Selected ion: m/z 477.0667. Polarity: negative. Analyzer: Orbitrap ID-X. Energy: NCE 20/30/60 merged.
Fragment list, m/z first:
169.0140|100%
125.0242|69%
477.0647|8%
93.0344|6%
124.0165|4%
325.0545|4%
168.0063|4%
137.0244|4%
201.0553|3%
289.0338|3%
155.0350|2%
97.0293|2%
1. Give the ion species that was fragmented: [M-H]-
2. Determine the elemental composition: C21H18O13
3. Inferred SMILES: O=C(O)C1=CC(O)C(OC(=O)c2cc(O)c(O)c(O)c2)C(OC(=O)c2cc(O)c(O)c(O)c2)C1
4. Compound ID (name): 3,4-Di-o-galloylshikimicacid
5. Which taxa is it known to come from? Castanopsis sieboldii, Castanopsis cuspidata
